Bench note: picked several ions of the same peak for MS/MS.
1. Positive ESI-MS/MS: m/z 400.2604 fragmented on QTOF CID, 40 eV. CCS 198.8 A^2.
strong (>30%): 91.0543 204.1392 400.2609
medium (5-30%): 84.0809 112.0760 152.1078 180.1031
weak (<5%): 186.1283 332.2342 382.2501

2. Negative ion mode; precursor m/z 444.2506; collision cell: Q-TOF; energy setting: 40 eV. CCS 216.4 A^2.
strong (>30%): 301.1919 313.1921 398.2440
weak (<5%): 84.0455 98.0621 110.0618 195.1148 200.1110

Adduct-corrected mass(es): 399.2531 from 400.2604 as [M+H]+; 399.2524 from 444.2506 as [M+HCOO]-.
1. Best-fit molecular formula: C23H33N3O3
2. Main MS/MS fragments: from the [M+H]+ precursor, 204.1392 C13H18NO+, 180.1031 C10H14NO2+, 152.1078 C9H14NO+, 112.0760 C6H10NO+, 91.0543 C7H7+
3. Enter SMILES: O=C(NC1CN(Cc2ccccc2)CCC1CO)C1CCCN(C(=O)C2CC2)C1
4. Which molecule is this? N-[1-benzyl-4-(hydroxymethyl)piperidin-3-yl]-1-cyclopropanecarbonylpiperidine-3-carboxamide
